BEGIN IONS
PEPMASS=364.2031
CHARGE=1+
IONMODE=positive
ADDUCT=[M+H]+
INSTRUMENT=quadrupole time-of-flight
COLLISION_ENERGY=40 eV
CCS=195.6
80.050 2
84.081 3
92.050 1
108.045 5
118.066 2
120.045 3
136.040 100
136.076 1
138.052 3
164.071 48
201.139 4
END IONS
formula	C22H25N3O2
smiles	CCOc1nc(C)ccc1C(=O)N1CCC(c2c[nH]c3ccccc23)CC1
name	3-[1-(2-ethoxy-6-methylpyridine-3-carbonyl)piperidin-4-yl]-1H-indole
